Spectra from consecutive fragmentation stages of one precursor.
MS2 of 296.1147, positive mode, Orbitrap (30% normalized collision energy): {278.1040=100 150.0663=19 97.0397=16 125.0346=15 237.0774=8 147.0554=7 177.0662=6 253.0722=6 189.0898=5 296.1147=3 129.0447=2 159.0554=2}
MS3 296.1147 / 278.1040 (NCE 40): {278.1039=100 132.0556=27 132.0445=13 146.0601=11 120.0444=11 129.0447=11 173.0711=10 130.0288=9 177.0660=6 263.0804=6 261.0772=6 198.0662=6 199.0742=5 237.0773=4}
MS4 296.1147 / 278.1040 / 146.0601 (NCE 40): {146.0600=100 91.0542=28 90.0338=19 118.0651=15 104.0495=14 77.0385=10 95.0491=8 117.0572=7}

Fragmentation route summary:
C15H14N5O2+, minus H2O gives C15H12N5O+
Adduct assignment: [M+H]+
Formula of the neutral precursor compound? C15H13N5O2
Proposed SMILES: CN(Cc1nc(=O)c2ccccc2[nH]1)C(=O)c1cnccn1
